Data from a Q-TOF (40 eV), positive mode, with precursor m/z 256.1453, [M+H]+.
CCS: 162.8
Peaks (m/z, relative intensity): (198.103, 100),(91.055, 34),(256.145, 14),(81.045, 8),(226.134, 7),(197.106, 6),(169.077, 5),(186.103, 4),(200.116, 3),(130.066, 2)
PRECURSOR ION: C15H18N3O+
FORMULA: C15H17N3O
SMILES: OCC1CN(c2ccnc(Cc3ccccc3)n2)C1
